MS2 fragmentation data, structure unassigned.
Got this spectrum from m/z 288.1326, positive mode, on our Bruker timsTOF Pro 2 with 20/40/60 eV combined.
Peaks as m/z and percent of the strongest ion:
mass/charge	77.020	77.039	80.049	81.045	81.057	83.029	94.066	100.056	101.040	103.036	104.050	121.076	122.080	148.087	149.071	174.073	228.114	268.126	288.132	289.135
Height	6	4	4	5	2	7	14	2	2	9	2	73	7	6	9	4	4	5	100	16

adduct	[M+H]+
neutral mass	287.1245
fragments	268.126 C13H16F2N3O+, 149.071 C8H9N2O+, 148.087 C8H10N3+, 121.076 C7H9N2+, 103.036 C5H5F2+, 94.066 C6H8N+, 83.029 C5H4F+, 77.020 C3H3F2+
formula	C13H16F3N3O
smiles	O=C(NCC1(C(F)(F)F)CC1)C1CCc2[nH]ncc2C1
name	N-{[1-(trifluoromethyl)cyclopropyl]methyl}-4,5,6,7-tetrahydro-1H-indazole-5-carboxamide
